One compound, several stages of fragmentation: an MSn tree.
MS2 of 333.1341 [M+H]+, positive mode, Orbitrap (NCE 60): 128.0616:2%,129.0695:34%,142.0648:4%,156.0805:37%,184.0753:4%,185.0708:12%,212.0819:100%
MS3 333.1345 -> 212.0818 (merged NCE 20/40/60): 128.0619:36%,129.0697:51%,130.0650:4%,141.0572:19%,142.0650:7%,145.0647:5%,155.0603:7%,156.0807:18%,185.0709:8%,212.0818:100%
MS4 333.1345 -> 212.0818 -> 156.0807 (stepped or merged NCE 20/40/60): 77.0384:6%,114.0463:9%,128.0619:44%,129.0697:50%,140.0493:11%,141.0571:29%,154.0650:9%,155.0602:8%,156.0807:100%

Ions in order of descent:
C19H17N4O2+ -(C7H7NO)-> C12H10N3O+ -(CN2O)-> C11H10N+
- Suggest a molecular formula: C19H16N4O2
- Inferred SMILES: Cc1ccc2ncc3c(=O)n(CC(=O)Nc4ccccc4)[nH]c3c2c1
- Identify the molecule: 2-{8-METHYL-3-OXO-2H,3H,5H-PYRAZOLO[4,3-C]QUINOLIN-2-YL}-N-PHENYLACETAMIDE
